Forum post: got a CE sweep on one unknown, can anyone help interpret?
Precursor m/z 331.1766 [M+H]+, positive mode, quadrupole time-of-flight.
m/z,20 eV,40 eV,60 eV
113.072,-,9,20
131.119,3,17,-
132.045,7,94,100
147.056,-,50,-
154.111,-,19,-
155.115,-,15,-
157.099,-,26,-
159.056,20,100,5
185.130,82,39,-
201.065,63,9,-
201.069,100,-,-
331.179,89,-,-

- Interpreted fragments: 201.065 C11H9N2O2+, 185.130 C9H17N2O2+, 159.056 C9H7N2O+, 157.099 C7H13N2O2+, 154.111 C8H14N2O+, 147.056 C8H7N2O+, 131.119 C6H15N2O+, 113.072 C5H9N2O+
- Formula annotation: C17H22N4O3
- Which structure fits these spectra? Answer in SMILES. O=C(CCn1ncc(=O)c2ccccc21)N1CCN(CCO)CC1
- Putative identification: 1-{3-[4-(2-hydroxyethyl)piperazin-1-yl]-3-oxopropyl}-1,4-dihydrocinnolin-4-one
